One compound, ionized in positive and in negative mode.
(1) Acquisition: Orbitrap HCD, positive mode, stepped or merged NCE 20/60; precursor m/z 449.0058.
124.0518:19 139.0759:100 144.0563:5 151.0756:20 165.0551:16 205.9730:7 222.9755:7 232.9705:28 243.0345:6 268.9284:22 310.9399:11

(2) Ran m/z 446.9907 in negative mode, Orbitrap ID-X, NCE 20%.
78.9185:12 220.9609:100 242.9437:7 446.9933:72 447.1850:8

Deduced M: 447.9985 from 449.0058 as [M+H]+; 447.9980 from 446.9907 as [M-H]-.
Identify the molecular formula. C20H17BrO5S
Major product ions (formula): from the [M+H]+ precursor, 268.9284 C10H6BrO2S+; 165.0551 C9H9O3+; 151.0756 C9H11O2+; 139.0759 C8H11O2+; 124.0518 C7H8O2+
Structure, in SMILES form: COc1ccc(C(=O)CS(=O)(=O)c2ccc(Br)c3ccccc23)cc1OC
